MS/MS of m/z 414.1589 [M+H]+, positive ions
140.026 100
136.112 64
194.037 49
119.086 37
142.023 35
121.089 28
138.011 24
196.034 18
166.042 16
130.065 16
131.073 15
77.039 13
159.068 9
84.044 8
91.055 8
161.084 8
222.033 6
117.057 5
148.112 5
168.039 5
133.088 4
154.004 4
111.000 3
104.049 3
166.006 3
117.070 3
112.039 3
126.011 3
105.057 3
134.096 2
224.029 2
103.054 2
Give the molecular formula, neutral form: C22H24ClN3O3. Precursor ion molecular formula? C22H25ClN3O3+. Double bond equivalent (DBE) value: 12. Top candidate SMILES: Cc1cc(C)c(NC(=O)CNC(=O)C2CC(=O)N(c3ccccc3Cl)C2)c(C)c1. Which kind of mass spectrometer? Bruker timsTOF Pro 2. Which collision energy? 60 eV. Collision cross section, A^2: 195.8.
